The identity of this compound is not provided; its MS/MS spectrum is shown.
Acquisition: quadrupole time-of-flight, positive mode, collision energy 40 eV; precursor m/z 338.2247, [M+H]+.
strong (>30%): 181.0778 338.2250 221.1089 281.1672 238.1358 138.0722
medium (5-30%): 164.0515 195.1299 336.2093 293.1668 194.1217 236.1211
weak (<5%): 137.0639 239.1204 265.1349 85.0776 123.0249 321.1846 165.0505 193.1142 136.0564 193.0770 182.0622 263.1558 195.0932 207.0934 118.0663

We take [M+H]+, so the intact neutral weighs 338.2247 - 1.0073 = 337.2174 Da.
19 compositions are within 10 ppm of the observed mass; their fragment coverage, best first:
C18H28FN3O2 +2.6 ppm, 96%
C13H31N5O3S +7.9 ppm, 58%
C13H29ClFN7 +5.1 ppm, 52%
C19H32NO2P +1.1 ppm, 36%
The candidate C18H28FN3O2 wins on explained fragment intensity; error +2.6 ppm, RDBE 6.
Candidate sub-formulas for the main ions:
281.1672 C15H22FN2O2+, loss of C3H7N
238.1358 C12H17FN3O+, loss of C6H12O
221.1089 C12H14FN2O+, loss of C6H15NO
181.0778 C9H10FN2O+, loss of C9H19NO
138.0722 C8H9FN+, loss of C10H20N2O2
Structure: c1c(C(=O)NC(C)(CO)C(C)C)ccc(N2CCN(C)CC2)c1F (C18H28FN3O2).
